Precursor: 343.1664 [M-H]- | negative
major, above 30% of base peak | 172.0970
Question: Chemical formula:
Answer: C19H24N2O4
Question: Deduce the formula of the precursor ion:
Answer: C19H23N2O4-
Question: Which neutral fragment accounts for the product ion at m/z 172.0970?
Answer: C11H9NO
Question: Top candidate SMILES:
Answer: Cn1cc(CC(=O)N(CCC(=O)O)CC2CCCO2)c2ccccc21
Question: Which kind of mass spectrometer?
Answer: Bruker timsTOF Pro 2
Question: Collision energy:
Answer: 40 eV
Question: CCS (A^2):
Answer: 192.8
